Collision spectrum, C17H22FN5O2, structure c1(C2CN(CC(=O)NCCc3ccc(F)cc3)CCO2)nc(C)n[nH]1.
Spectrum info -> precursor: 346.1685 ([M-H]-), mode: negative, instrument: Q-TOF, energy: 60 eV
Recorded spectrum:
strong (>30%): 82.041 [C3H4N3-] 96.057 [C4H6N3-] 108.058
medium (5-30%): 95.050 120.044 121.064 122.058 [C5H6N4-] 122.072 [C6H8N3-] 124.052 [C5H6N3O-] 133.052 [C6H5N4-]
weak (<5%): 135.067 [C6H7N4-] 137.082 [C6H9N4-]
Ion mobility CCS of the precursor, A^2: 180.6
